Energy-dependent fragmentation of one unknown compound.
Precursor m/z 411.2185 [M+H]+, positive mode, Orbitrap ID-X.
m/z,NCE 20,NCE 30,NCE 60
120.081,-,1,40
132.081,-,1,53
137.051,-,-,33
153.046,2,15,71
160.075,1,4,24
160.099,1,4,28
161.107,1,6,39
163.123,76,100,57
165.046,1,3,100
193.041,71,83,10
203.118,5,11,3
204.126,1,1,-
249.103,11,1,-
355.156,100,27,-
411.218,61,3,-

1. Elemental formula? C23H27FN4O2
2. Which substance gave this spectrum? 2-TERT-BUTYL-6-FLUORO-1-[2-OXO-2-(4-PHENYLPIPERAZIN-1-YL)ETHYL]-2,3-DIHYDRO-1H-INDAZOL-3-ONE
3. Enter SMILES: CC(C)(C)n1c(=O)c2ccc(F)cc2n1CC(=O)N1CCN(c2ccccc2)CC1
